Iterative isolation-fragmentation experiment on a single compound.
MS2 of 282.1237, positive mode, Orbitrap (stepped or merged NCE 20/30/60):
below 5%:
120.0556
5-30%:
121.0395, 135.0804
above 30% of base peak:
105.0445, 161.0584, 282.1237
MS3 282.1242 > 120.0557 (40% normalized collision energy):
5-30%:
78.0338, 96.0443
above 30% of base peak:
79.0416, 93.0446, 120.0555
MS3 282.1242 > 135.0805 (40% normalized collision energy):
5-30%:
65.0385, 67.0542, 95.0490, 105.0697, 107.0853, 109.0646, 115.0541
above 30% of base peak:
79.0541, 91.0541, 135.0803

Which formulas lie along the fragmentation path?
C16H16N3O2+ -(C10H10O2)-> C6H6N3+
C16H16N3O2+ -(C7H5N3O)-> C9H11O+
adduct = [M+H]+
formula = C16H15N3O2
smiles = Cc1cc(C)cc(OCc2nc(-c3cccnc3)no2)c1
